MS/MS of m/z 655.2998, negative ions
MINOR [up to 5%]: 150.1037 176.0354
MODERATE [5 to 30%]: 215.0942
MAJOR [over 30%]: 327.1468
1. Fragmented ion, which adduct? [2M-H]-
2. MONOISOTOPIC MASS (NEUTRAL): 328.1535
3. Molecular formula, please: C17H20N4O3
4. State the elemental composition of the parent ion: C34H39N8O6-
5. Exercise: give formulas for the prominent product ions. 327.1468 C17H19N4O3-; 215.0942 C11H11N4O-; 150.1037 C8H12N3-
6. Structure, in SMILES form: CC(C1CC1)n1cc(NC(=O)NCc2ccc(C(=O)O)cc2)cn1
7. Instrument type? Bruker timsTOF Pro 2
8. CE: stepped 20/40/60 eV
9. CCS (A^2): 243.5
